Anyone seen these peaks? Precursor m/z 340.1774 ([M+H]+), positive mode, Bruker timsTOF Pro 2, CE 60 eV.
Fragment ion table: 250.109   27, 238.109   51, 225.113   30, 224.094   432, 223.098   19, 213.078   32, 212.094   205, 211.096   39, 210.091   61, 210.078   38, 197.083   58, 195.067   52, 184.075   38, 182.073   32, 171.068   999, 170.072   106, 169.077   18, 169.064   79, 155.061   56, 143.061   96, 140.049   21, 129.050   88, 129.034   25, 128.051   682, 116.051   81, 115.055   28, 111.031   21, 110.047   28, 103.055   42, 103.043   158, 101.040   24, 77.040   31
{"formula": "C18H21N5O2", "smiles": "OC(CNc1cc(-c2ccccc2)nc2ncnn12)COCC1CC1"}
